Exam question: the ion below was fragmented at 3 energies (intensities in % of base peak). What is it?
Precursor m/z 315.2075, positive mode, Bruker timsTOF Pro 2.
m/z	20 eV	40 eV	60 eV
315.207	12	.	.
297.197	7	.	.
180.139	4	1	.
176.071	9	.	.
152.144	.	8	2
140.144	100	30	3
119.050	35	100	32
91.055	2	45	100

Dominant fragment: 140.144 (C9H18N+) at low energy, 91.055 (C7H7+) at high energy.
Q: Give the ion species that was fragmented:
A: [M+H]+
Q: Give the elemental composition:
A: C19H26N2O2
Q: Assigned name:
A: 2-methyl-N-(2-{7-methyl-2-azaspiro[4.4]nonan-2-yl}-2-oxoethyl)benzamide
Q: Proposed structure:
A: Cc1ccccc1C(=O)NCC(=O)N1CCC2(CCC(C)C2)C1
